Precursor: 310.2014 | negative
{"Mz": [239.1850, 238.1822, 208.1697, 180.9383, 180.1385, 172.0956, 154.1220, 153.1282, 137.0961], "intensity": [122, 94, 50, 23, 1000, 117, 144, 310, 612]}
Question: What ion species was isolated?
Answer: [M-H]-
Question: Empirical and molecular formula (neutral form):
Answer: C17H29NO4
Question: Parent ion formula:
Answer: C17H28NO4-
Question: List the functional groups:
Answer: carboxylic acid, amide
Question: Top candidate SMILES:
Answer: CC1CCCC(CC(=O)N(CCC(=O)O)C2CCOCC2)C1
Question: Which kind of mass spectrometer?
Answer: Bruker timsTOF Pro 2
Question: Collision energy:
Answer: 60 eV
Question: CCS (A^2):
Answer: 193.0
